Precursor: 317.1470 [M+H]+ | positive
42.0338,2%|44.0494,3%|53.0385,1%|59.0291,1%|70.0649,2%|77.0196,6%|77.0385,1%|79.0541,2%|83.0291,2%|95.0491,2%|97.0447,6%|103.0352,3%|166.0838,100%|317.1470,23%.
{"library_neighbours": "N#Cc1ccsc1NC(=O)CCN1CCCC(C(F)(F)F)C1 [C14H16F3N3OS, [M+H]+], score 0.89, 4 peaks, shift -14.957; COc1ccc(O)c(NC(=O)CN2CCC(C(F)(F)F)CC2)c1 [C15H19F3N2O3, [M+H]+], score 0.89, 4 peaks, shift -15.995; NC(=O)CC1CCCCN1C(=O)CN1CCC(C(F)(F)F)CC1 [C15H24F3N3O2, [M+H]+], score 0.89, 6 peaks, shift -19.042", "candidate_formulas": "C15H19F3N2O2 (-0.4 ppm), C10H25N2O7P (-0.7 ppm), C10H25FN4O2S2 (-1.8 ppm), C12H26ClFN2O2S (+3.1 ppm), C18H21FN2S (-3.9 ppm); 22 CHNOPSFCl formulas within 5 ppm", "formula": "C15H19F3N2O2", "fragments": "166.0838 C7H11F3N+, 97.0447 C6H6F+, 77.0196 C3H3F2+", "smiles": "COc1ccccc1NC(=O)CN1CCC(C(F)(F)F)CC1", "instrument": "Orbitrap ID-X, MSn scans merged into one pseudo-MS2", "collision_energy": "merged NCE 20/30/40/60"}
